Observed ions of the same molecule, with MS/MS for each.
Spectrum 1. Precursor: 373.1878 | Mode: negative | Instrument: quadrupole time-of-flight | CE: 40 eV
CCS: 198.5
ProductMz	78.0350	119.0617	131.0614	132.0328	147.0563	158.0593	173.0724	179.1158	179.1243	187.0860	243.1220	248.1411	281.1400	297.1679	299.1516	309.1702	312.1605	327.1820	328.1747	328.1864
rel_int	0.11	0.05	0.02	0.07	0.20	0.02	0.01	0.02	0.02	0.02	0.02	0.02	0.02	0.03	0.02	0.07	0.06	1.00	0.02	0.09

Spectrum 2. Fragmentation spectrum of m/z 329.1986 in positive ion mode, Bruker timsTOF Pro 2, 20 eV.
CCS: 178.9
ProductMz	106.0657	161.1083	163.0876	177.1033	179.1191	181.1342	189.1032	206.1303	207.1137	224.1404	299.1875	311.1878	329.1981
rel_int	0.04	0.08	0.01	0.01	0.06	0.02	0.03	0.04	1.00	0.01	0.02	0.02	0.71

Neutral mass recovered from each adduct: 328.1896 from 373.1878 as [M+HCOO]-, 328.1913 from 329.1986 as [M+H]+.
Formula: C18H24N4O2
Fragments: from the [M+HCOO]- precursor, 327.1820 C18H23N4O2-; 309.1702 C18H21N4O-; 147.0563 C8H7N2O-; 132.0328 C7H4N2O-; 78.0350 C5H4N-
Smiles: CCn1cc(C(=O)NC(C)c2cccnc2)c(C2CCOCC2)n1
